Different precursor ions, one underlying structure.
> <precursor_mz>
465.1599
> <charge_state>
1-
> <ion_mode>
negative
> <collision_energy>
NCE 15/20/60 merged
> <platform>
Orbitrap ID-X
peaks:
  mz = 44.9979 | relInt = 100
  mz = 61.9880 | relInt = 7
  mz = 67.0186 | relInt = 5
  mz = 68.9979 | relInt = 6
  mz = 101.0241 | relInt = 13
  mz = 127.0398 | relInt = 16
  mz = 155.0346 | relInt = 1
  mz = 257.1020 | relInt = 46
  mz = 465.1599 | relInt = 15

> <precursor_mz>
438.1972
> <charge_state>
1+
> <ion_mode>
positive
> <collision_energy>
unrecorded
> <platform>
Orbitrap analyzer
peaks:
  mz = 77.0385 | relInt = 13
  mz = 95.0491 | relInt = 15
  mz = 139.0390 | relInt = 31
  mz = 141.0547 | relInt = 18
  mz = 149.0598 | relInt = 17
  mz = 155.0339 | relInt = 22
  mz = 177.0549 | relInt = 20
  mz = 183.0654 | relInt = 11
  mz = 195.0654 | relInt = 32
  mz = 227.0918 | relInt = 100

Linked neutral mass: 420.1617 from 465.1599 as [M+HCOO]-; 420.1634 from 438.1972 as [M+NH4]+
Formula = C18H28O11
Fragments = from the [M+HCOO]- precursor, 257.1020 C12H17O6-; 127.0398 C6H7O3-; 101.0241 C4H5O3-; 68.9979 C3HO2-; 44.9979 CHO2-
Class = Carbohydrates and carbohydrate conjugates
Smiles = COC(=O)C1=COC(OC2OC(CO)C(O)C(O)C2O)C2C(C)OC(OC)CC12
